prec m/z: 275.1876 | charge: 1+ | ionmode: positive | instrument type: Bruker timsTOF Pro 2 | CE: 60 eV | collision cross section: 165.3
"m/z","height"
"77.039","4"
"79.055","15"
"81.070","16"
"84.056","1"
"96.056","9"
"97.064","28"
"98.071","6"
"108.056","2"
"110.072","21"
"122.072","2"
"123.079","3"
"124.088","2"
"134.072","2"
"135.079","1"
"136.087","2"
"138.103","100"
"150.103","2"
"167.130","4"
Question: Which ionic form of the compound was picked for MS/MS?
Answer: [M+H]+
Question: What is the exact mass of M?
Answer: 274.1794
Question: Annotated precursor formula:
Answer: C15H23N4O+
Question: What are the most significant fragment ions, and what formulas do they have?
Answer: 138.103 C7H12N3+; 110.072 C5H8N3+; 97.064 C6H9O+; 81.070 C6H9+; 79.055 C6H7+
Question: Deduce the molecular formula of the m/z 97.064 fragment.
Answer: C6H9O+
Question: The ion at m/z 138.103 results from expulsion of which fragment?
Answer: C8H11NO
Question: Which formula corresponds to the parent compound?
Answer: C15H22N4O
Question: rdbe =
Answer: 7
Question: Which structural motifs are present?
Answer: amide, piperidine
Question: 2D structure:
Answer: Cn1cnnc1C1CCCN(C(=O)C2CC=CCC2)C1
